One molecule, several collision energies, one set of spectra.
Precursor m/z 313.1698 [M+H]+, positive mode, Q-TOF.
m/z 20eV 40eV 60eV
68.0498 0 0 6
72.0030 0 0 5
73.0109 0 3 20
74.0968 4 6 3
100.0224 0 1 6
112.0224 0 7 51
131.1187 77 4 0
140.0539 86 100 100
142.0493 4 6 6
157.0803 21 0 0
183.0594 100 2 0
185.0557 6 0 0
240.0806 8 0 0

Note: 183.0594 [C8H11N2OS+] is the top peak at low CE, replaced by 140.0539 [C7H10NS+] once the energy is high.
{"fragments": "183.0594 C8H11N2OS+, 157.0803 C7H13N2S+, 140.0539 C7H10NS+, 131.1187 C6H15N2O+, 112.0224 C5H6NS+", "formula": "C14H24N4O2S", "smiles": "CCC(NC(=O)NCC(=O)NCC(C)C)c1nc(C)cs1"}
